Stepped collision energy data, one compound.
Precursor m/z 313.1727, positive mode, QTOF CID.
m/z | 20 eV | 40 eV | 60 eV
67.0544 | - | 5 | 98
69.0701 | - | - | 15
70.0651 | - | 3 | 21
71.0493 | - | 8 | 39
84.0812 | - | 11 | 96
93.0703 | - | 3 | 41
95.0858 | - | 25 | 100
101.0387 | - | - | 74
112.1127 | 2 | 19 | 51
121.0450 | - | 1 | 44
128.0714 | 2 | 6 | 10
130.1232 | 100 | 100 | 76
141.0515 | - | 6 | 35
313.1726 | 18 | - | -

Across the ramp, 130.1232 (C7H16NO+) is the base peak at the low end and 95.0858 (C7H11+) at the high end.
Question: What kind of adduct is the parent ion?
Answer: [M+H]+
Question: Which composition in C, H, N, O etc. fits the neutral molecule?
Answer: C16H22F2N2O2
Question: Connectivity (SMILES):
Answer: c1c(F)ccc(CCNC(=O)N2CCCCC2CCO)c1F
Question: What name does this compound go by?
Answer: N-[2-(2,4-difluorophenyl)ethyl]-2-(2-hydroxyethyl)piperidine-1-carboxamide
